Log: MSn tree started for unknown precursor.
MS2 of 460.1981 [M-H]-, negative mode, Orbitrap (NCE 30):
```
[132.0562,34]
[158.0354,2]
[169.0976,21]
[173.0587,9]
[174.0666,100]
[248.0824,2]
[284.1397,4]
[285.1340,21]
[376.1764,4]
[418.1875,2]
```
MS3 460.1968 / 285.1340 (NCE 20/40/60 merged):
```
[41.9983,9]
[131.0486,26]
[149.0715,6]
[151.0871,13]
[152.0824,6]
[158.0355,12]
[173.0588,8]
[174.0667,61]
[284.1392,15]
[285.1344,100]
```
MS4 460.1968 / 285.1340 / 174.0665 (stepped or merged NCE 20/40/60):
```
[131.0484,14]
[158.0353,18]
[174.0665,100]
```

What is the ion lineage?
C25H26N5O4-, minus C10H9NO2 gives C15H17N4O2-, minus C6H9NO gives C9H8N3O-
Formula	C25H27N5O4
Class	Organoheterocyclic compounds > Azoles > Oxadiazoles
Smiles	CC(=O)Nc1ccc(CC(=O)N2CCCC(c3nc(-c4ccc(NC(C)=O)cc4)no3)C2)cc1
Name	N-[4-(5-{1-[2-(4-ACETAMIDOPHENYL)ACETYL]PIPERIDIN-3-YL}-1,2,4-OXADIAZOL-3-YL)PHENYL]ACETAMIDE
